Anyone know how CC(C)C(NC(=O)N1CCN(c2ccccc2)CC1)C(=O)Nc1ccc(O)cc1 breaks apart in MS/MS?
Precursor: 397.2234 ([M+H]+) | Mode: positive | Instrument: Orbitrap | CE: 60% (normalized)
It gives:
**MID (5-30%)** 161.107, 160.099, 146.096, 144.081, 120.081, 119.073
**HIGH (30-100%)** 189.102, 163.123
